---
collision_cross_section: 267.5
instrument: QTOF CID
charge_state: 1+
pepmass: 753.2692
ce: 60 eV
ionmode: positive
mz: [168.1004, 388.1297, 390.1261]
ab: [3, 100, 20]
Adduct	[2M+Na]+
Formula	C19H24ClNO4
Smiles	O=C(NCC1(CCO)CCOC1)C1CC12CCOc1ccc(Cl)cc12
